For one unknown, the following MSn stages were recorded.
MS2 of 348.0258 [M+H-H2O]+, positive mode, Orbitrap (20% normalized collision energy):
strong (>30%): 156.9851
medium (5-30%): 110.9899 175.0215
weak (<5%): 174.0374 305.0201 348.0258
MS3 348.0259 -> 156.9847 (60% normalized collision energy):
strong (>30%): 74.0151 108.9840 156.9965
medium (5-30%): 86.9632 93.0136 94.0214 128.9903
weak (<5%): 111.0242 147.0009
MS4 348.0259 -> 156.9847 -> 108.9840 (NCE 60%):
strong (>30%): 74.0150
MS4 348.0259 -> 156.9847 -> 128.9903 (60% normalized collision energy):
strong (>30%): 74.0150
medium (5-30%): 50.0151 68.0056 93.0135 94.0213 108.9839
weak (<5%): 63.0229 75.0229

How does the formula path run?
C17H12ClFNO2S+ -(C10H9NOS)-> C7H3ClFO+ -(CHFO)-> C6H2Cl+
C17H12ClFNO2S+ -(C10H9NOS)-> C7H3ClFO+ -(CO)-> C6H3ClF+
{"formula": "C17H13ClFNO3S", "smiles": "O=C(NCC(O)c1ccc(-c2ccsc2)o1)c1c(F)cccc1Cl"}
